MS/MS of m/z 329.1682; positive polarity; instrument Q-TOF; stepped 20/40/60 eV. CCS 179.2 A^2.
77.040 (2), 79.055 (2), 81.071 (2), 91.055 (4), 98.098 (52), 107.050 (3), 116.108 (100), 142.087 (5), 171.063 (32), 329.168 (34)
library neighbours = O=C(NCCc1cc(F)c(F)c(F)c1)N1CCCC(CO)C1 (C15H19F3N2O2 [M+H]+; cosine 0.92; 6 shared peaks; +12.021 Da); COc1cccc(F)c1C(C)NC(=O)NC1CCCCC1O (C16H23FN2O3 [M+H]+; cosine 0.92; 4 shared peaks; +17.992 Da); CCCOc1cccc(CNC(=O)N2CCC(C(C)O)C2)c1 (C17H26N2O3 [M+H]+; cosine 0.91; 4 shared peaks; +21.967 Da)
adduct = [M+H]+
candidate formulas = C16H22F2N2O3 (+3.3 ppm), C14H19F3N6 (-4.3 ppm), C16H22F6 (-5.0 ppm), C13H26F2N2O3S (-7.0 ppm), C15H30ClFO2S (-9.1 ppm); 43 CHNOPSFCl formulas within 10 ppm
formula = C16H22F2N2O3
groups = urea; benzene ring; morpholine
smiles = c1ccc(OCC(F)F)cc1CNC(=O)N1CC(C)OC(C)C1
